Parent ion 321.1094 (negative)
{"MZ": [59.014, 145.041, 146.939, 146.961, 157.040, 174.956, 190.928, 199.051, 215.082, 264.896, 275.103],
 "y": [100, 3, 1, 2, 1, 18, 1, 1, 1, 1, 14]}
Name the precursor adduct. [M+HCOO]-. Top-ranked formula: C14H16N2O4. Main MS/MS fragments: 275.103 C14H15N2O4-; 145.041 C8H5N2O-; 59.014 C2H3O2-. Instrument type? Orbitrap ID-X. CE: 20% (normalized).
